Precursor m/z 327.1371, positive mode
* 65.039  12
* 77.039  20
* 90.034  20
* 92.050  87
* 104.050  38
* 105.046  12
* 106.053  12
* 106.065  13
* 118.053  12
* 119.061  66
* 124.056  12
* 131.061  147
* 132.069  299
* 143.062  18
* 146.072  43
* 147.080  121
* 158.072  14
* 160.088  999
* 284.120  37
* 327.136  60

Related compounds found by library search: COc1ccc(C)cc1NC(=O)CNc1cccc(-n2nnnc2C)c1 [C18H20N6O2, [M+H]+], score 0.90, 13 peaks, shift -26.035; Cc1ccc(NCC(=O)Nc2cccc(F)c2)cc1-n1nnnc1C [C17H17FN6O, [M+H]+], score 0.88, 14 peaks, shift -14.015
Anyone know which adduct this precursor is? [M+H]+
Which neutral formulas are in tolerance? C18H19ClN4 (0.0 ppm), C8H17ClF2N10 (+1.2 ppm), C16H15FN6O (+2.1 ppm), C9H20FN6O4P (+9.4 ppm); 54 CHNOPSFCl formulas within 10 ppm
Molecular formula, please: C16H15FN6O
What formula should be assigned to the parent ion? C16H16FN6O+
Elucidated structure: c1ccc(-n2nnnc2C)cc1NCC(=O)Nc1ccccc1F
Instrument: Bruker timsTOF Pro 2
Energy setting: stepped 20/40/60 eV
Collision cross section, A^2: 176.0
